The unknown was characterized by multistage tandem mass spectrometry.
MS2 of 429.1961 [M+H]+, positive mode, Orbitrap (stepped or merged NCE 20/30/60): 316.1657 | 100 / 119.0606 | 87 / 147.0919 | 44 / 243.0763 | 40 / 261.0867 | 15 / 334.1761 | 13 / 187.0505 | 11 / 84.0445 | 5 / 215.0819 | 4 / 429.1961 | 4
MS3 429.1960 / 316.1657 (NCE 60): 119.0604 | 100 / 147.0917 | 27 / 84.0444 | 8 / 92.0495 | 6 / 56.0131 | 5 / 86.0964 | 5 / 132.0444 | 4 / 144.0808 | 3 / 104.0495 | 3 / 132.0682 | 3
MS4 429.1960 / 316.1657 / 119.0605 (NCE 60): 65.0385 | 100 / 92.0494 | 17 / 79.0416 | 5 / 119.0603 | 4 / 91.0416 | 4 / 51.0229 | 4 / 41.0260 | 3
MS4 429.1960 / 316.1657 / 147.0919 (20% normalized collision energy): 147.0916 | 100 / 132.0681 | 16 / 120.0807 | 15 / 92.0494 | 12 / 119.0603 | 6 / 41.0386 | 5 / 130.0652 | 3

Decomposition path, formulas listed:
C22H29N4O3S+, minus C5H7NS gives C17H22N3O3+, minus C10H15NO3 gives C7H7N2+
C22H29N4O3S+, minus C5H7NS gives C17H22N3O3+, minus C8H11NO3 gives C9H11N2+
1. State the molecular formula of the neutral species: C22H28N4O3S
2. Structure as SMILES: CCN(CC)CCCN1C(=O)C(O)=C(C(=O)c2sc(C)nc2C)C1c1ccncc1
